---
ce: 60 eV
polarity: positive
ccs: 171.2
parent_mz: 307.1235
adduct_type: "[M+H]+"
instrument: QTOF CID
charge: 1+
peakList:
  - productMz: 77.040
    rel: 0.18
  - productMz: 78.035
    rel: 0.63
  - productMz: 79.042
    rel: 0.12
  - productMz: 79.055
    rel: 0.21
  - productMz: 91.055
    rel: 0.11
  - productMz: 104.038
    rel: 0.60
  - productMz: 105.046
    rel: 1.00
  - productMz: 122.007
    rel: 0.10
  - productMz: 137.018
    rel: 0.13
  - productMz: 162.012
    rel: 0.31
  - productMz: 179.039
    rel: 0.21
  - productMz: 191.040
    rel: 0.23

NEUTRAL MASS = 306.1150
FORMULA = C14H18N4O2S
SMILES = OCC1(CNc2nnc(-c3ccccn3)s2)CCOCC1
